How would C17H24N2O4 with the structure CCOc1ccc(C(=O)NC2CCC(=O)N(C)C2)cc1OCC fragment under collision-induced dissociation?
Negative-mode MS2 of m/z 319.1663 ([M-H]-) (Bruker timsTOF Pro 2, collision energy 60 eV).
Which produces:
strong (>30%): 149.012 108.022 [C6H4O2-] 107.014 [C6H3O2-]
medium (5-30%): 136.055 [C8H8O2-] 121.028 109.030 [C6H5O2-] 105.022 [C6H3NO-]
